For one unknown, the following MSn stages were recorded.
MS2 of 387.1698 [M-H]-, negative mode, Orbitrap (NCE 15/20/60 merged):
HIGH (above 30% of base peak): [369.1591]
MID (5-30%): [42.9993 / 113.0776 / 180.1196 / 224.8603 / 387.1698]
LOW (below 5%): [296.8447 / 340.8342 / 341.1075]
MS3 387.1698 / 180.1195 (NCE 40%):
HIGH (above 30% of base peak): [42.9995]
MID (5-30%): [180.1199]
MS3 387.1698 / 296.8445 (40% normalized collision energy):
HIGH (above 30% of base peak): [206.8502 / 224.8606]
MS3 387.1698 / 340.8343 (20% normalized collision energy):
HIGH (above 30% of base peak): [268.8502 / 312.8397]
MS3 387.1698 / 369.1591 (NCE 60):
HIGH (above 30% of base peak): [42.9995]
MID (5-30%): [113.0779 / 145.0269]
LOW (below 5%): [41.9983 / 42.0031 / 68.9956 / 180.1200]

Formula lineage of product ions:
C17H23BF3N2O4-, minus H2O gives C17H21BF3N2O3-
1. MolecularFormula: C17H24BF3N2O4
2. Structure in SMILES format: C(C)(C)CC(NC(=O)C(C)(C)NC(=O)c1ccccc1C(F)(F)F)B(O)O
